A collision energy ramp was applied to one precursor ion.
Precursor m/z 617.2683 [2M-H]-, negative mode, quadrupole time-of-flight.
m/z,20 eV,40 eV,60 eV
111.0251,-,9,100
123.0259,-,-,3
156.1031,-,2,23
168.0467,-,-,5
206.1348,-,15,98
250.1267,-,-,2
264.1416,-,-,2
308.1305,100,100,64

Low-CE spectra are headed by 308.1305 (C16H19FNO4-); high-CE spectra are headed by 111.0251 (C6H4FO-).
{"formula": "C16H20FNO4", "smiles": "O=C(O)CC1CCCN(C(=O)COc2cccc(F)c2)CC1"}
